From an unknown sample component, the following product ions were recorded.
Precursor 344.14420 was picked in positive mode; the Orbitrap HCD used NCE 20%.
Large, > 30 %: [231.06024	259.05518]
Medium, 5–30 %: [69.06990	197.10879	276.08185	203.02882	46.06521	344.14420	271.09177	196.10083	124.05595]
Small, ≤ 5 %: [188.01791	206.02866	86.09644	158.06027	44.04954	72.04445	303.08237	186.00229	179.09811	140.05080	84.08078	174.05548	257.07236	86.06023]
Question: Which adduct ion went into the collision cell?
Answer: [M+H]+
Question: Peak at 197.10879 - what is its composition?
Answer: C10H14FN2O+
Question: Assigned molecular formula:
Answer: C15H22FN3O3S
Question: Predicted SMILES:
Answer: CC1CC(NS(=O)(=O)c2cc(F)ccc2NCC(=O)N(C)C)C1
